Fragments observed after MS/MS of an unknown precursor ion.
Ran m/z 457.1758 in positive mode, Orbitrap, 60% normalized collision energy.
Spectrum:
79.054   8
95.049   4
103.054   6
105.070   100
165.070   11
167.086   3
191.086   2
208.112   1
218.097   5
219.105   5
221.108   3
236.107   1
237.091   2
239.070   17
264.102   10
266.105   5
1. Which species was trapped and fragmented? [M+H]+
2. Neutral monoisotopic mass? 456.1685
3. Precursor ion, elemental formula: C27H25N2O5+
4. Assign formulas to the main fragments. 266.105 C16H14N2O2+, 264.102 C17H14NO2+, 219.105 C16H13N+, 218.097 C16H12N+, 165.070 C13H9+, 105.070 C8H9+, 103.054 C8H7+, 79.054 C6H7+
5. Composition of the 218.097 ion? C16H12N+
6. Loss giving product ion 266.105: C11H11O3
7. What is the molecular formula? C27H24N2O5
8. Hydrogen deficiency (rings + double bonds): 17
9. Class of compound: Benzenoids > Benzene and substituted derivatives > Biphenyls and derivatives
10. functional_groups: carboxylic acid; carbamate; benzene ring
11. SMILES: Cc1noc(-c2ccc(-c3ccc(CC(=O)O)cc3)cc2)c1NC(=O)OC(C)c1ccccc1
